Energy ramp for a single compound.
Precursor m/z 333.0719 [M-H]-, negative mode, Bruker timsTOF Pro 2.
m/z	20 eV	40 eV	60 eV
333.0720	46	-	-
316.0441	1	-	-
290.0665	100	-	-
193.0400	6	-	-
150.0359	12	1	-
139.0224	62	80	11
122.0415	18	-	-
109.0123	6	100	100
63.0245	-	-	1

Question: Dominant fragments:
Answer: 290.0665 C15H13FNO2S-; 150.0359 C8H5FNO-; 139.0224 C7H7OS-; 122.0415 C7H5FN-
Question: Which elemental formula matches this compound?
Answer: C16H15FN2O3S
Question: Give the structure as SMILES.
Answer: NC(=O)C(NC(=O)c1cc2c(s1)CCOC2)c1ccc(F)cc1
